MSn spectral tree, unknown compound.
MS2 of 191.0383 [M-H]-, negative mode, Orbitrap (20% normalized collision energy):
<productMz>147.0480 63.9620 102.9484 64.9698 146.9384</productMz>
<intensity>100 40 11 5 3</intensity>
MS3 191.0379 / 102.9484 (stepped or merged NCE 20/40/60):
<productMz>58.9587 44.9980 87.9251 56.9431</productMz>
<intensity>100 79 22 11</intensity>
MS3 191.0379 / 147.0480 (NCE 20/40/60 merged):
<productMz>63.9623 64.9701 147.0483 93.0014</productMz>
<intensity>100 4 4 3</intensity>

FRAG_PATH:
C7H11O4S-, minus CO2 gives C6H11O2S-
So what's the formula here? C7H12O4S
So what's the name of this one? 1,1-Dioxothiepane-2-carboxylic acid
What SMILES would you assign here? C1CCCCC(C(=O)O)S1(=O)=O
